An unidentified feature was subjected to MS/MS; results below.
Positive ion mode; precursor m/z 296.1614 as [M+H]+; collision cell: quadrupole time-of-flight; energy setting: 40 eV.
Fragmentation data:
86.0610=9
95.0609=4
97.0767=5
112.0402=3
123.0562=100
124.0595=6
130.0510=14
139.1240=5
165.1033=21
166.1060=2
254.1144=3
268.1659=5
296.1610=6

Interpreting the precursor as [M+H]+ gives M = 296.1614 - 1.0073, i.e. 295.1541 Da.
Against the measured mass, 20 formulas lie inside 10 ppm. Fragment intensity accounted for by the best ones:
C14H21N3O4 +3.1 ppm, 96%
C12H18FN7O -5.3 ppm, 81%
C8H22N7O3P +6.6 ppm, 44%
C14H22ClN5 -7.6 ppm, 76%
The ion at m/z 112.0402 discriminates the candidates: C14H21N3O4 gives C5H6NO2+, while C12H18FN7O offers no subformula.
Fragments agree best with C14H21N3O4, which has 6 rings plus double bonds and a +3.1 ppm error.
With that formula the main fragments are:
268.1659 C13H22N3O3+, loss of carbon monoxide (CO)
165.1033 C9H13N2O+, loss of C5H9NO3
139.1240 C8H15N2+, loss of C6H7NO4
130.0510 C5H8NO3+, loss of C9H14N2O
123.0562 C6H7N2O+, loss of C8H15NO3
112.0402 C5H6NO2+, loss of C9H16N2O2
97.0767 C5H9N2+, loss of C9H13NO4
95.0609 C5H7N2+, loss of C9H15NO4
86.0610 C4H8NO+, loss of C10H14N2O3
Annotated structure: 4-(3,5-dimethyl-1-propyl-1H-pyrazole-4-carbonyl)morpholine-2-carboxylic acid (C14H21N3O4), CCCn1nc(C)c(C(=O)N2CCOC(C(=O)O)C2)c1C
Stereochemistry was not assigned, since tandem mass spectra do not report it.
